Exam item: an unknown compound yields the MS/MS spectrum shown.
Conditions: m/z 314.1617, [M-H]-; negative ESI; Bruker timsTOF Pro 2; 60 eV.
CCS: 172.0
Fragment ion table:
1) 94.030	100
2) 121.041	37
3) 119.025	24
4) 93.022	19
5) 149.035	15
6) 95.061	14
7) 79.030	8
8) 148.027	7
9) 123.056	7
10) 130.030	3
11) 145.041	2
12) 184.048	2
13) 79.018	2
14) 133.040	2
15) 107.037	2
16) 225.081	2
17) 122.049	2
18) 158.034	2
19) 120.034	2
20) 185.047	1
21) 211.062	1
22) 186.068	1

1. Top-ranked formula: C16H21N5O2
2. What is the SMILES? Cc1n[nH]c(C(=O)NCc2cc(OC3CCNC3)ccn2)c1C
